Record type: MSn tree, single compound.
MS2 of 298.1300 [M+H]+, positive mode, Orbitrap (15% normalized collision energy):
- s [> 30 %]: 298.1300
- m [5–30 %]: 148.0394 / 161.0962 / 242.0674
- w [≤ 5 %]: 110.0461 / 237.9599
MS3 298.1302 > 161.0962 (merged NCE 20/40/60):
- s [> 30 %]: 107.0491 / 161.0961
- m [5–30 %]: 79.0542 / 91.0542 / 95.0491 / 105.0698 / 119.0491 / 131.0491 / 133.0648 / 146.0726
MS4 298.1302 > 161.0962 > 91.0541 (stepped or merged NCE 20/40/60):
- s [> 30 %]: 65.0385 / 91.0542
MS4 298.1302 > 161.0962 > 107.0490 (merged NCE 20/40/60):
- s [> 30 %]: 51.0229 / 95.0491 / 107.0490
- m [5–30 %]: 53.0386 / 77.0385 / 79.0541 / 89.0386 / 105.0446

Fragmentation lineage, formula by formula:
C15H16N5O2+ -(C4H3N5O)-> C11H13O+ -(C4H6O)-> C7H7+
C15H16N5O2+ -(C4H3N5O)-> C11H13O+ -(C4H6)-> C7H7O+
Q: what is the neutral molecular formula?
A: C15H15N5O2
Q: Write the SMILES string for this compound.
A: CC1(C)CC(c2nc(-c3ncn[nH]3)no2)c2ccccc2O1
